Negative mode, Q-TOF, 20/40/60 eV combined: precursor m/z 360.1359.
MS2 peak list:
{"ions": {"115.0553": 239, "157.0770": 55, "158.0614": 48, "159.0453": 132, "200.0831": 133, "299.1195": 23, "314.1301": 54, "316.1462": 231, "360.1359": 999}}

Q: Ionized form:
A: [M-H]-
Q: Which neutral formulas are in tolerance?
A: C21H19N3O3 (+1.5 ppm), C16H20ClN7O (+3.9 ppm), C11H25FN3O7P (+4.9 ppm); 81 CHNOPSFCl formulas within 10 ppm
Q: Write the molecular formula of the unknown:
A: C21H19N3O3
Q: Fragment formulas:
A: 316.1462 C20H18N3O-; 200.0831 C11H10N3O-; 159.0453 C10H7O2-; 157.0770 C10H9N2-; 115.0553 C9H7-
Q: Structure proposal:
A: O=C(NC1(C(=O)O)Cc2ccccc2C1)c1cnn(Cc2ccccc2)c1
